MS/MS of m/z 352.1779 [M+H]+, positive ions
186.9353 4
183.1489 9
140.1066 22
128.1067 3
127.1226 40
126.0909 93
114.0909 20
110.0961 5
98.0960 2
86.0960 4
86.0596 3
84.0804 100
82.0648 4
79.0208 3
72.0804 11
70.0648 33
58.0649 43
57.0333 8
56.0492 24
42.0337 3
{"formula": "C18H26ClN3O2", "smiles": "CCC(=O)N1CCCN(C(C)C(=O)Nc2cccc(Cl)c2C)CC1", "instrument": "Orbitrap ID-X", "collision_energy": "60% (normalized)"}
